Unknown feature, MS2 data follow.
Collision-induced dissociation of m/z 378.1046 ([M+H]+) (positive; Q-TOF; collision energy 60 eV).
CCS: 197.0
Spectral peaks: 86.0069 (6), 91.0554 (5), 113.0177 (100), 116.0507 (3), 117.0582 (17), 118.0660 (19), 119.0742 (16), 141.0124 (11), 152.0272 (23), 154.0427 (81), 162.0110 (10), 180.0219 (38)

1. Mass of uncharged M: 377.0965
2. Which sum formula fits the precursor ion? C18H21ClN3O2S+
3. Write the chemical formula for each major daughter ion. 180.0219 C7H6N3OS+, 154.0427 C6H8N3S+, 152.0272 C6H6N3S+
4. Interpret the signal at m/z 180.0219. C7H6N3OS+
5. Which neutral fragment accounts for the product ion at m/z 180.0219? C11H15ClO
6. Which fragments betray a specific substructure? 91.0554 = benzyl/tropylium
7. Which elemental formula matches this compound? C18H20ClN3O2S
8. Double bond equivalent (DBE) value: 10
9. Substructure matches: amide, benzene ring, thiazole, aryl chloride
10. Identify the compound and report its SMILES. CC(C)(C)C(=O)Nc1nc(CC(=O)N2CCc3c(Cl)cccc32)cs1
